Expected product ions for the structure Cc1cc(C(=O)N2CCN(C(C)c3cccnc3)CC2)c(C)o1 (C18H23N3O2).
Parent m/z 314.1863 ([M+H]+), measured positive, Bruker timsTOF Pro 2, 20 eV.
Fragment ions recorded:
#m/z|I
314.187|13
209.129|34
123.045|100
108.081|59
106.066|39
Ion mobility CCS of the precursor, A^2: 180.2
